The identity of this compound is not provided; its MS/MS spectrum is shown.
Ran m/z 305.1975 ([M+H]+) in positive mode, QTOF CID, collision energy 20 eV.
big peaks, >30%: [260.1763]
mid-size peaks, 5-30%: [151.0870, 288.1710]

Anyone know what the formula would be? C16H24N4O2. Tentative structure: Cc1cc(C(=O)N2CC3CCCC3C2C(N)=O)nn1C(C)C.
